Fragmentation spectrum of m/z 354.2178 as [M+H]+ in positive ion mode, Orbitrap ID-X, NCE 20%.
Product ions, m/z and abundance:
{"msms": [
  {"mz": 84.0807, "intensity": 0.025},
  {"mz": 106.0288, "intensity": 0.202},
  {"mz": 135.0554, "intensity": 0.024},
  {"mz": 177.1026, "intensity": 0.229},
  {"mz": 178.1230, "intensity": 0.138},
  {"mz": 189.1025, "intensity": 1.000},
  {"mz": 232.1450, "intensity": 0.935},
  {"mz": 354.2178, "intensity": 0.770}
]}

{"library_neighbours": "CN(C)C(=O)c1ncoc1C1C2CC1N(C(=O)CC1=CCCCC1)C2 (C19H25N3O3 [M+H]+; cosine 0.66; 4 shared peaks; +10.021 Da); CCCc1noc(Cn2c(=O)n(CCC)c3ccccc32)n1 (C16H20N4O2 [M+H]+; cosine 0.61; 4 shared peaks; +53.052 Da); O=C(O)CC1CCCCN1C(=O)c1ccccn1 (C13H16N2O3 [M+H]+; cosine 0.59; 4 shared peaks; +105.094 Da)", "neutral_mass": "353.2103", "formula": "C21H27N3O2", "precursor_ion": "C21H28N3O2+", "groups": "amide, secondary amine, benzene ring, pyridine, piperidine", "smiles": "c1c(C)ccc(C)c1OCCNC1CCN(C(=O)c2ccncc2)CC1"}
